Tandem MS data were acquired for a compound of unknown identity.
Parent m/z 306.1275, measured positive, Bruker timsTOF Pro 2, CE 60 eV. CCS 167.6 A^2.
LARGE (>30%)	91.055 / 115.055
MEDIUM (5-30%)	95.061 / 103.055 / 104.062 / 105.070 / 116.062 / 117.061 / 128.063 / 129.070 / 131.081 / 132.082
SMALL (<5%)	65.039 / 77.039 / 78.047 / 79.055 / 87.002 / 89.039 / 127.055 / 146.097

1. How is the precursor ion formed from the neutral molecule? [M+H]+
2. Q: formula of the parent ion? C15H20N3O2S+
3. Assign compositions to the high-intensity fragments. 116.062 C9H8+, 115.055 C9H7+, 91.055 C7H7+
4. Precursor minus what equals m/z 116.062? C6H12N3O2S
5. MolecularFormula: C15H19N3O2S
6. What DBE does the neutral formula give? 8
7. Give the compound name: 2-[(1-ethyl-1H-imidazol-4-yl)sulfonyl]-1-methyl-1,2,3,4-tetrahydroisoquinoline
8. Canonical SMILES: n1cn(CC)cc1S(=O)(=O)N1CCc2ccccc2C1C
